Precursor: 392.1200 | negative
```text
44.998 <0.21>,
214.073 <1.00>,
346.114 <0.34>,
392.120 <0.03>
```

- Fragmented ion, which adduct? [M+HCOO]-
- Candidate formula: C15H17N5O5
- Which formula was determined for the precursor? C16H18N5O7-
- Ontology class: Nucleosides, nucleotides, and analogues / Purine nucleosides
- Which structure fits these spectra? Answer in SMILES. OCC1OC(n2cnc3c(NCc4ccco4)ncnc32)C(O)C1O
- Can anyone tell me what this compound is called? Kinetin riboside
- MS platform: Orbitrap ID-X
- CE: 15% (normalized)
